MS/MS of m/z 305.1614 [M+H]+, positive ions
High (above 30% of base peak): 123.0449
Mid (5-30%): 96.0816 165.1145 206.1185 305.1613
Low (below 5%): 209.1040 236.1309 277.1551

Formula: C15H20N4O3
Smiles: n1(CC2(O)CCCN(C(=O)c3cc(C)oc3C)C2)ccnn1
Name: 1-(2,5-dimethylfuran-3-carbonyl)-3-[(1H-1,2,3-triazol-1-yl)methyl]piperidin-3-ol
Instrument: Bruker timsTOF Pro 2
Collision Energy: 20 eV
Ccs: 168.5
